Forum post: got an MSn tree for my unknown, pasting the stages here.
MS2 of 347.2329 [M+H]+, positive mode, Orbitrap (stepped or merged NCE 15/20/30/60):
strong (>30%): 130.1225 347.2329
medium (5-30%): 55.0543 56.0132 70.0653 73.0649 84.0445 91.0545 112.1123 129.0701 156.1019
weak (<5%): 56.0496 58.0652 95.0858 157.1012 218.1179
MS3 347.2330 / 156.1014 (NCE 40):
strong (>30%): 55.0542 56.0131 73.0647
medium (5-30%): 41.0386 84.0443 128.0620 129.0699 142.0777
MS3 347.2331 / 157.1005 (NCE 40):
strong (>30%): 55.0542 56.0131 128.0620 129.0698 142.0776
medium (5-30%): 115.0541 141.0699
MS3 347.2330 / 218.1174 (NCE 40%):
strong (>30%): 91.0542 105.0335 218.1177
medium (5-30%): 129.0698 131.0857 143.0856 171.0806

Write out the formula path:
C20H31N2O3+, minus C12H17NO gives C8H14NO2+
C20H31N2O3+, minus C8H18N2O3 gives C12H13+
C20H31N2O3+, minus C7H15NO gives C13H16NO2+
Formula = C20H30N2O3
Smiles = C1(C)CN(C(=O)NCC2(c3ccccc3)CCOCC2)CC(C)(C)O1
